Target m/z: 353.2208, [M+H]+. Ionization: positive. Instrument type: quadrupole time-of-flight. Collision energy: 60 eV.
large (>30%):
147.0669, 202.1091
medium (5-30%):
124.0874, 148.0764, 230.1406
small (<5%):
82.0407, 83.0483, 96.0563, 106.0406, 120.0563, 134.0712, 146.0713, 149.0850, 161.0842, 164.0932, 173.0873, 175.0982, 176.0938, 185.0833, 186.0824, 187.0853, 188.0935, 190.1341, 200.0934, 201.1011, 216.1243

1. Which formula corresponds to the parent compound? C18H24N8
2. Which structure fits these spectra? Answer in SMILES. Cc1nc(N2CCCCC2c2nnc3n2CCCC3)c2cnn(C)c2n1
3. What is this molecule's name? 1-{1,6-dimethyl-1H-pyrazolo[3,4-d]pyrimidin-4-yl}-2-{5H,6H,7H,8H-[1,2,4]triazolo[4,3-a]pyridin-3-yl}piperidine
